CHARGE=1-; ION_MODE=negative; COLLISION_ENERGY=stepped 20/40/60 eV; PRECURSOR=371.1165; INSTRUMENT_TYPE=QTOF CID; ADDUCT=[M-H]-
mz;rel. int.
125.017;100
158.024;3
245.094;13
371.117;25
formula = C20H21ClN2O3
fragments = 245.094 C13H13N2O3-; 158.024 C9H4NO2-; 125.017 C7H6Cl-
groups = amide, benzene ring, morpholine, aryl chloride
smiles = O=C(Cc1ccccc1Cl)Nc1ccc(CC(=O)N2CCOCC2)cc1
